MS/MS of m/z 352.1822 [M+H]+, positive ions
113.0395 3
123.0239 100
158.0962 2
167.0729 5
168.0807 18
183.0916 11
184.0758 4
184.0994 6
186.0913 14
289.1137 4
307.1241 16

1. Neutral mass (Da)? 351.1747
2. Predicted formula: C21H22FN3O
3. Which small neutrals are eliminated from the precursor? C2H7N (dimethylamine or ethylamine) to 307.1241
4. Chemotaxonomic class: Carbazoles
5. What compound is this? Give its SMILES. CN(C)C1CCc2[nH]c3ccc(NC(=O)c4ccc(F)cc4)cc3c2C1
6. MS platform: Orbitrap ID-X
7. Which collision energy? 60% (normalized)
